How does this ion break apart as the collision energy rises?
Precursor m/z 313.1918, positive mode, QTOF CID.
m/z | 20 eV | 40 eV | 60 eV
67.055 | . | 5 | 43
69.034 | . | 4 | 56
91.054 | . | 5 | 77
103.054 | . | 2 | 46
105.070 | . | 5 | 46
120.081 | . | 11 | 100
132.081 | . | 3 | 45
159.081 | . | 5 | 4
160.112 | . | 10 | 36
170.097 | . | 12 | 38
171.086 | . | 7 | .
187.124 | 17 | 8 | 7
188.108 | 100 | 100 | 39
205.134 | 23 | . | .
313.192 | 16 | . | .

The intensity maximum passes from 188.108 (C12H14NO+) at low energy to 120.081 (C8H10N+) at high energy.
ADDUCT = [M+H]+
FRAGMENTS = 205.134 C12H17N2O+; 188.108 C12H14NO+; 187.124 C12H15N2+; 170.097 C12H12N+; 160.112 C11H14N+; 132.081 C9H10N+; 120.081 C8H10N+; 105.070 C8H9+
FORMULA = C19H24N2O2
SMILES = O=C(CC1C=CCC1)NC(CN1CCCC1=O)c1ccccc1
